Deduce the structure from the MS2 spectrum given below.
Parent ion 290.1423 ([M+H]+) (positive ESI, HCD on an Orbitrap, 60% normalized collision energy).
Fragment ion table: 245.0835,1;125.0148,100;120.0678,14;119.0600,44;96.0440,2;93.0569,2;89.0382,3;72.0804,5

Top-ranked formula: C16H20ClN3
Translate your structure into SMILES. CN(C)CCN(Cc1ccc(Cl)cc1)c1ccccn1
Compound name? Chloropyramine
